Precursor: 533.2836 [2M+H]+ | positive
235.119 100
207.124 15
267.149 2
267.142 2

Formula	C12H18N4O3
Groups	amide, methoxy, pyrazole
Smiles	CNC(=O)C1CN(C(=O)C(OC)c2cnn(C)c2)C1
Instrument	Bruker timsTOF Pro 2
Collision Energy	20 eV
Ccs	226.2
